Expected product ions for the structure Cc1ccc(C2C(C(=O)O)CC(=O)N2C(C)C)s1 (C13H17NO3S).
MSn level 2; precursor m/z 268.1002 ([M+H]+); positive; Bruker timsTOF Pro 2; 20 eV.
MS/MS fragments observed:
over 30%: 208.0429 [C10H10NO2S+] 224.1107 [C12H18NOS+] 137.0422 [C8H9S+] 250.0896 [C13H16NO2S+]
5 to 30%: 268.1006 [C13H18NO3S+] 181.0320 [C9H9O2S+] 165.0371 [C9H9OS+] 180.0482 [C9H10NOS+] 182.0633 [C9H12NOS+] 139.0580 [C8H11S+]
up to 5%: 167.0534 [C9H11OS+] 210.0394
